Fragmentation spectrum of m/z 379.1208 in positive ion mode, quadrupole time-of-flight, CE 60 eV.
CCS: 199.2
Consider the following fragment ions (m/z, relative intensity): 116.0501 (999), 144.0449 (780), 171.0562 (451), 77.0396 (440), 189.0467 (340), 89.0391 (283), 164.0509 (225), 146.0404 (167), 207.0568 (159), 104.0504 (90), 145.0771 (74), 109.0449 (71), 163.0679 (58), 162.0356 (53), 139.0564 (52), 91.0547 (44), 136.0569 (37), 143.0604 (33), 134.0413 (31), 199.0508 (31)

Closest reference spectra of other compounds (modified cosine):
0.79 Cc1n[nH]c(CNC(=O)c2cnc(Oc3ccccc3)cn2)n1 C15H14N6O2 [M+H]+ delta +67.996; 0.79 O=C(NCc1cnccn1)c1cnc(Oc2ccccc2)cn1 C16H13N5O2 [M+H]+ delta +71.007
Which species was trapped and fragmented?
[M+H]+
Exact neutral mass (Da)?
378.1128
Molecular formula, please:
C20H15FN4O3
Diagnostic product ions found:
109.0449 = fluorobenzyl, 91.0547 = benzyl/tropylium
Tentative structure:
O=C(Nc1ccc2c(c1F)CCNC2=O)c1cnc(Oc2ccccc2)cn1
